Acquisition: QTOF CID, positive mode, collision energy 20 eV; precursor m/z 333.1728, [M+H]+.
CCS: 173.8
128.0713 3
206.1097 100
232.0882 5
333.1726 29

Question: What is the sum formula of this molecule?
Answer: C17H21FN4O2
Question: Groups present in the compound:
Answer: aniline nitrogen, nitrile, urea, benzene ring, piperazine, aryl fluoride
Question: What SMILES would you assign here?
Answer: N#Cc1c(F)cccc1N1CCN(C(=O)NCC2CCCO2)CC1
